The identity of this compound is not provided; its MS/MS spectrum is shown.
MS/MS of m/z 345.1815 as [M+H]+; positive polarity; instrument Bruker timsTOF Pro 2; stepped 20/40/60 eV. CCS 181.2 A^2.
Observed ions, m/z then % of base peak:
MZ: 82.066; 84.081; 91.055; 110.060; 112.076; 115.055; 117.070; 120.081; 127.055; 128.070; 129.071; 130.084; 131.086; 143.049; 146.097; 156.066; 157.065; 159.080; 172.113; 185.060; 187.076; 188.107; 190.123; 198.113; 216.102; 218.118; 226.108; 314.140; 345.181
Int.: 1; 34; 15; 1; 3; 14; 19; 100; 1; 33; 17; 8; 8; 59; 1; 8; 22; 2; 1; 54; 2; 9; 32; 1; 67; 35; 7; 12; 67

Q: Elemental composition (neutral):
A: C19H24N2O4
Q: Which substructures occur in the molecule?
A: carboxylic acid, amide, lactam, benzene ring, piperidine
Q: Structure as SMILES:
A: C(=O)(O)C1CCCN(C(=O)C2CCC(=O)N(C)C2c2ccccc2)C1
